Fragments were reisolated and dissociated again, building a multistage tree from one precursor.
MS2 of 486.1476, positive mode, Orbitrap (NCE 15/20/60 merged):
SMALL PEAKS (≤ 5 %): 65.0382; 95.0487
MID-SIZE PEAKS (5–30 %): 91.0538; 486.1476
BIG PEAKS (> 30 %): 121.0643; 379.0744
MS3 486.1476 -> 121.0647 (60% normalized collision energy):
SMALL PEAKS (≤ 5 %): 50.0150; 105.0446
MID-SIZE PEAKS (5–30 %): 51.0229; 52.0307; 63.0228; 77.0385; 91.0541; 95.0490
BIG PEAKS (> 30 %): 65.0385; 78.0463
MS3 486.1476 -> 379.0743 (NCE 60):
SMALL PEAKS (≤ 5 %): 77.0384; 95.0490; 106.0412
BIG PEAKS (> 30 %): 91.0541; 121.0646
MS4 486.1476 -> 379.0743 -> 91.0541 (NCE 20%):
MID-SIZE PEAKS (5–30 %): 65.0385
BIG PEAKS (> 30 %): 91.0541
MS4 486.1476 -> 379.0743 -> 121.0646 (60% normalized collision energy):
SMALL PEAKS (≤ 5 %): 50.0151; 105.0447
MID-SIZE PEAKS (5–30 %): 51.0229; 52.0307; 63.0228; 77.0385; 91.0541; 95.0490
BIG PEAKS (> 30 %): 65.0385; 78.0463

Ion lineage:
C27H24N3O4S+ -(C19H15N3O3S)-> C8H9O+
C27H24N3O4S+ -(C7H9N)-> C20H15N2O4S+ -(C13H8N2O4S)-> C7H7+
C27H24N3O4S+ -(C7H9N)-> C20H15N2O4S+ -(C12H6N2O3S)-> C8H9O+
Which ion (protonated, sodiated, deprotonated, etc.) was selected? [M+H]+
What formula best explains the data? C27H23N3O4S
Identify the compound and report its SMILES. c1(Cn2c(SCC(=O)NCc3ccccc3)nc3c(oc4ccccc43)c2=O)cccc(OC)c1
